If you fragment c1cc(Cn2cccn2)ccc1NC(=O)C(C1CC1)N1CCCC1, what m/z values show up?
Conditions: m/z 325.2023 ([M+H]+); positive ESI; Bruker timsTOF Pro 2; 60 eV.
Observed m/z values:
# ProductMz;Int.
70.066;6
80.050;5
81.058;4
82.066;7
89.039;4
106.066;3
108.081;3
109.089;4
117.057;3
122.097;2
124.112;100
143.073;7
145.053;3
145.077;2
CCS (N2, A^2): 190.1
